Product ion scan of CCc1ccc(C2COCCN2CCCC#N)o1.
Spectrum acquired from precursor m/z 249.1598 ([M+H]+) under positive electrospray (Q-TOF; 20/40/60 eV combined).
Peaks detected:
| m/z | Abund |
| ---: | ---: |
| 68.049 | 22 |
| 83.060 | 627 |
| 85.075 | 55 |
| 97.076 | 229 |
| 109.065 | 24 |
| 111.092 | 999 |
| 137.060 | 28 |
| 165.091 | 44 |
| 221.165 | 26 |
| 249.161 | 609 |
